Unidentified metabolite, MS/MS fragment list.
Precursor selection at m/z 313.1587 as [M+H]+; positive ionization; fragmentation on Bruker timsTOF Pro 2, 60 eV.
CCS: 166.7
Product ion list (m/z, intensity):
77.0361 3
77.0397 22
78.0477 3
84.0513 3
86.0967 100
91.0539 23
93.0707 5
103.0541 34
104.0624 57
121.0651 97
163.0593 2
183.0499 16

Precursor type [M+H]+; M(neutral) = 313.1587 - 1.0073 = 312.1514 Da.
There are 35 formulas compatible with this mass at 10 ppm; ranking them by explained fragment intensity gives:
C15H24N2O3S +2.1 ppm, 99%
C13H18F2N6O +1.3 ppm, 98%
C16H17FN6 +5.0 ppm, 98%
C15H22ClFN4 -0.9 ppm, 94%
Fragment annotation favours C15H24N2O3S, with a +2.1 ppm error and RDBE of 5.
Annotated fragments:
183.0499 C9H11O2S+, loss of C6H14N2O
104.0624 C8H8+, loss of C7H17N2O3S
103.0541 C8H7+, loss of C7H18N2O3S
93.0707 C7H9+, loss of C8H16N2O3S
91.0539 C7H7+, loss of C8H18N2O3S; benzyl/tropylium
86.0967 C5H12N+, loss of C10H13NO3S
77.0397 C6H5+, loss of C9H20N2O3S; phenyl
Pretty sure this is N-[2-(4-methanesulfonylphenyl)ethyl]-2-[methyl(propan-2-yl)amino]acetamide, C15H24N2O3S, SMILES CC(C)N(C)CC(=O)NCCc1ccc(S(C)(=O)=O)cc1.
